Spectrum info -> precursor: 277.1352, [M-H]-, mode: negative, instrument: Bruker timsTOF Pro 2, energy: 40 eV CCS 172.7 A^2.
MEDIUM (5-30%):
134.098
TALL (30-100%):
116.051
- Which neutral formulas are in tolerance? C18H18N2O (+2.0 ppm), C10H22N4O3S (+4.4 ppm), C8H19FN8S (-4.5 ppm); 15 CHNOPSFCl formulas within 10 ppm
- Neutral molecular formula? C18H18N2O
- Fragment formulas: 134.098 C9H12N-, 116.051 C8H6N-
- Enter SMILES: Cc1cc(C)c(NC(=O)c2c[nH]c3ccccc23)c(C)c1
